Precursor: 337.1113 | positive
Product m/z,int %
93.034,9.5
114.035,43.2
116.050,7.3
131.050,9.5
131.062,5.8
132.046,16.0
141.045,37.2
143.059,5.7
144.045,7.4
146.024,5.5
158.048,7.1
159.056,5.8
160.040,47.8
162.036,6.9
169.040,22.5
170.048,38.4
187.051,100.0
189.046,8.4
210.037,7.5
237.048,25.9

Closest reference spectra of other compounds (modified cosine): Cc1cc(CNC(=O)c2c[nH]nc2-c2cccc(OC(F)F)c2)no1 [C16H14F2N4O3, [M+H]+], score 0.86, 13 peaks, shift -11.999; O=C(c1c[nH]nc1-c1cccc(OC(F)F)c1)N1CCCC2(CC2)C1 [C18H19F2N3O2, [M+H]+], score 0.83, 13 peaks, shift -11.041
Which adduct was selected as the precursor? [M+H]+
Which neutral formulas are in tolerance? C15H14F2N4O3 (+1.9 ppm), C20H17ClN2O (+3.2 ppm), C13H20O10 (-4.8 ppm), C17H17FO6 (+9.2 ppm); 82 CHNOPSFCl formulas within 10 ppm
Which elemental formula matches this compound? C15H14F2N4O3
Structure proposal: O=C1CN(C(=O)c2c[nH]nc2-c2cccc(OC(F)F)c2)CCN1
Which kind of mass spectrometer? Bruker timsTOF Pro 2
Energy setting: 60 eV
Collision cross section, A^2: 172.3
